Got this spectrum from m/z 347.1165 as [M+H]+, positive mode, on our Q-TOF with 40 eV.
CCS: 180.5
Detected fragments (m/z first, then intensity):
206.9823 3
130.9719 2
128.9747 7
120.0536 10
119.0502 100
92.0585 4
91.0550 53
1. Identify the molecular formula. C18H19ClN2O3
2. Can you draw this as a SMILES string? Cc1ccccc1C(=O)NC1CCN(C(=O)c2ccc(Cl)o2)CC1
